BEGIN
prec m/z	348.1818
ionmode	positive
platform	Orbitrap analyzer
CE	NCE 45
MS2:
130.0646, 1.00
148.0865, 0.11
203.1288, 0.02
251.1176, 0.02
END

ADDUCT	[M+H]+
CANDIDATE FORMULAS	C20H21N5O (-0.2 ppm), C16H26FNO6 (+0.3 ppm), C11H27ClFN5O4 (+2.8 ppm), C10H27FN5O5P (+3.3 ppm), C19H25NO5 (+3.6 ppm); 20 CHNOPSFCl formulas within 5 ppm
FORMULA	C20H21N5O
FRAGMENTS	148.0865 C8H10N3+; 130.0646 C9H8N+
SMILES	Cc1cc2ncc(CCCNC(=O)Cn3ccc4ccccc43)cn2n1
